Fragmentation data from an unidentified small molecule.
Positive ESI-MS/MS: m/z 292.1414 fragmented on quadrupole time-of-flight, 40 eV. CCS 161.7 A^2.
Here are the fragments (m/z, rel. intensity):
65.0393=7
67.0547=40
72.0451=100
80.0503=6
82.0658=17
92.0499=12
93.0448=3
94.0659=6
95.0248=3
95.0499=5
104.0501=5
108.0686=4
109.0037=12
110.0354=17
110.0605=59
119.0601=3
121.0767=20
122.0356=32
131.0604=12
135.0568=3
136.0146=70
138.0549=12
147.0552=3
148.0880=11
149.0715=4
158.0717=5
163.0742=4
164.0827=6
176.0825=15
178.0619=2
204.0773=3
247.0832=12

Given [M+H]+, one obtains M = 292.1414 - 1.0073 = 291.1341 Da.
Only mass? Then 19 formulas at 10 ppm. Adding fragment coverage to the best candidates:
C13H17N5O3 +3.4 ppm, 100%
C8H18ClN9O +6.3 ppm, 83%
C8H15F2N9O -9.1 ppm, 79%
C13H17N5O3 was retained as the molecular formula: +3.4 ppm, RDBE 8, best fragment agreement.
The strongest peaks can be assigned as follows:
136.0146 C5H2N3O2+, loss of C8H16N2O
122.0356 C5H4N3O+, loss of C8H14N2O2
121.0767 C7H9N2+, loss of C6H9N3O3
110.0605 C6H8NO+, loss of C7H10N4O2
110.0354 C4H4N3O+, loss of C9H14N2O2
72.0451 C3H6NO+, loss of C10H12N4O2
67.0547 C5H7+, loss of C8H11N5O3
Fragments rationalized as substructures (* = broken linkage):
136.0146 *c1nc(-c2cocn2)no1
110.0605 *C(=O)N1CCC(*)CC1
72.0451 *C(=O)N(C)C
Confirmed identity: N,N-dimethyl-4-[3-(1,3-oxazol-4-yl)-1,2,4-oxadiazol-5-yl]piperidine-1-carboxamide, C13H17N5O3, CN(C)C(=O)N1CCC(c2nc(-c3cocn3)no2)CC1
